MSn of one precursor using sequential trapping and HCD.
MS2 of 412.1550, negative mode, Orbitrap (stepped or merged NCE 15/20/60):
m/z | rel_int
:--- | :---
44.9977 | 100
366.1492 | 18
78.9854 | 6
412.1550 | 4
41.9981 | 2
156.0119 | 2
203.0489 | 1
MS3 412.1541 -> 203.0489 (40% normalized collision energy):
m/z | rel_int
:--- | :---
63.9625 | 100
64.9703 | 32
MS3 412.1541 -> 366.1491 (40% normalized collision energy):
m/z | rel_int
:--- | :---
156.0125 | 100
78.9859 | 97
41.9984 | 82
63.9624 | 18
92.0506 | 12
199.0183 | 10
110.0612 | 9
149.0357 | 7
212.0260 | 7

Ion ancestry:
C18H26N3O6S- -(CH2O2)-> C17H24N3O4S-
- Adduct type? [M+HCOO]-
- What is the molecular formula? C17H25N3O4S
- Structure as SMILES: N(CC(C)C)C(=O)C1CCN(C(=O)c2ccc(S(C)(=O)=O)nc2)CC1
